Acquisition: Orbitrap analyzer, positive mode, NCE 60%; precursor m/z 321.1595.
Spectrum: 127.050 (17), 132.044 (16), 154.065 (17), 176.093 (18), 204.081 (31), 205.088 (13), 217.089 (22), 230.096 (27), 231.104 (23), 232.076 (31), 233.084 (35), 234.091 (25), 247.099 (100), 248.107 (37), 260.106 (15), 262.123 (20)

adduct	[M+H]+
neutral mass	320.1525
precursor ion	C20H21N2O2+
fragments	248.107 C17H14NO+; 247.099 C17H13NO+; 234.091 C16H12NO+; 233.084 C16H11NO+; 232.076 C16H10NO+; 231.104 C17H13N+; 230.096 C17H12N+; 204.081 C15H10N+
formula	C20H20N2O2
rdbe	12
groups	lactam, methoxy, benzene ring, indole
smiles	COc1cccc(-c2[nH]c3ccccc3c2C2CCC(=O)N2C)c1
